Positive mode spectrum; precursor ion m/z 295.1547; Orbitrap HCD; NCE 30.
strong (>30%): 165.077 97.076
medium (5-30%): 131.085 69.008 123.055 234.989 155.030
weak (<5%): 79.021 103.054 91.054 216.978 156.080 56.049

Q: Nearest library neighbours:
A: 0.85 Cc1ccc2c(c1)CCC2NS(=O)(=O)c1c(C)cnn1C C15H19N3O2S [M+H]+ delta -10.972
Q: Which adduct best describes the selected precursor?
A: [M+H]+
Q: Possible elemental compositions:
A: C9H22N6O3S (0.0 ppm), C17H26S2 (-0.6 ppm), C17H18N4O (-2.2 ppm); 11 CHNOPSFCl formulas within 5 ppm
Q: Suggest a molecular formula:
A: C17H18N4O
Q: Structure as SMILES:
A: Cc1cnn(C)c1-c1nc(C2(c3ccccc3)CCC2)no1
Q: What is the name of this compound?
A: 5-(1,4-dimethyl-1H-pyrazol-5-yl)-3-(1-phenylcyclobutyl)-1,2,4-oxadiazole
